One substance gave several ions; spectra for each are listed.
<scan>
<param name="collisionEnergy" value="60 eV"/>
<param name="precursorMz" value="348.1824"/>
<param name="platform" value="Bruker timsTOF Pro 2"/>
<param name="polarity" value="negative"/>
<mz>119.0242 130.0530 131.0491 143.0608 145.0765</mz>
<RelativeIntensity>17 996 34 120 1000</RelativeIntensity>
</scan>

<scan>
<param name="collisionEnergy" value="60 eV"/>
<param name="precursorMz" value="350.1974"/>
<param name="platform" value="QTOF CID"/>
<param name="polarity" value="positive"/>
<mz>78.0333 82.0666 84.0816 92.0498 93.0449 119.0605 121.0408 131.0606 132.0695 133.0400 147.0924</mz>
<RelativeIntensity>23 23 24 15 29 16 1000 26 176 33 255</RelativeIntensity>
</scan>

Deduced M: 349.1897 from 348.1824 as [M-H]-; 349.1901 from 350.1974 as [M+H]+.
Q: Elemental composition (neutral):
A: C20H23N5O
Q: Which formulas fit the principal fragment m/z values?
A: from the [M+H]+ precursor, 147.0924 C9H11N2+; 133.0400 C7H5N2O+; 132.0695 C8H8N2+; 121.0408 C6H5N2O+
Q: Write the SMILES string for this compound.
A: CCc1nc2ccccc2n1C1CCN(C(=O)Nc2ccncc2)CC1
